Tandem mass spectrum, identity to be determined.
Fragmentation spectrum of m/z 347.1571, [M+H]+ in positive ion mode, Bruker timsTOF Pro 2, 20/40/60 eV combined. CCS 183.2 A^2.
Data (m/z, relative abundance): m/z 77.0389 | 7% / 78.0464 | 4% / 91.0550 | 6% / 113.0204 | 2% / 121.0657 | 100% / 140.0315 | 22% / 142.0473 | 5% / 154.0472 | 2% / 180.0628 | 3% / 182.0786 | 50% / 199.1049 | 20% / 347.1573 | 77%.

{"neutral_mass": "346.1493", "fragments": "199.1049 C10H13F2N2+, 182.0786 C10H10F2N+, 180.0628 C10H8F2N+, 142.0473 C7H6F2N+, 140.0315 C7H4F2N+, 78.0464 C6H6+, 77.0389 C6H5+", "diagnostic_ions": "77.0389 = phenyl", "formula": "C19H20F2N2O2", "rdbe": "10", "smiles": "COc1ccc(CC(=O)NC2CCN(c3ccc(F)cc3F)C2)cc1"}
